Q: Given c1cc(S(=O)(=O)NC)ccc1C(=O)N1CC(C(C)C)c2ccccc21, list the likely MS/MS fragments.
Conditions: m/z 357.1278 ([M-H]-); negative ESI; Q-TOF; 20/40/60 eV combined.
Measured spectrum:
strong (>30%): 160.1131 293.1666 357.1282
medium (5-30%): 116.0507 144.0818 158.0976
weak (<5%): 134.0606
